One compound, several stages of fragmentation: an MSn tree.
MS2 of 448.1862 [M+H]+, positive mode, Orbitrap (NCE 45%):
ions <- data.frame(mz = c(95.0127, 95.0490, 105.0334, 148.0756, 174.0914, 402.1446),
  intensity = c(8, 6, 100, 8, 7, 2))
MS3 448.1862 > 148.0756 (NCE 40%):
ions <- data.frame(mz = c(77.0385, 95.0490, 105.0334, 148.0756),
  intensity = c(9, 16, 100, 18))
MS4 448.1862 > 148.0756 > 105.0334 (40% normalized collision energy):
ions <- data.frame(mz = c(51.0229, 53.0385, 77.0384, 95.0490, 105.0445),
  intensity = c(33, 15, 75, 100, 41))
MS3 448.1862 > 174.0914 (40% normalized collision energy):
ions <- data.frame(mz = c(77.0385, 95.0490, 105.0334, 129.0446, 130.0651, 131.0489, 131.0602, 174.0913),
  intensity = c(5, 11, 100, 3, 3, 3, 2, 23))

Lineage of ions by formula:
C25H26N3O5+ -(C16H16N2O4)-> C9H10NO+ -(C2H5N)-> C7H5O+
C25H26N3O5+ -(C14H14N2O4)-> C11H12NO+
- Formula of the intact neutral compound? C25H25N3O5
- Putative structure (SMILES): c1c(C(=O)OCC)ccc(N2CCN(C(=O)c3ccccc3)CC2)c1NC(=O)c1ccco1
